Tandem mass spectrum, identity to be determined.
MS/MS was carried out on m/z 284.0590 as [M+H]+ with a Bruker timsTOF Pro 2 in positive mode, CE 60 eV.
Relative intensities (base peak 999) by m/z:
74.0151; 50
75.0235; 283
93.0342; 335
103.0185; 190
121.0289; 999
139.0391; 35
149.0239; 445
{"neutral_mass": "283.0514", "precursor_ion": "C12H14NO5S+", "fragments": "149.0239 C8H5O3+, 121.0289 C7H5O2+, 103.0185 C7H3O+, 93.0342 C6H5O+, 75.0235 C6H3+", "formula": "C12H13NO5S", "rdbe": "7", "groups": "carboxylic acid, amide, benzene ring", "smiles": "O=C(O)c1ccc(C(=O)NC2CCS(=O)(=O)C2)cc1"}
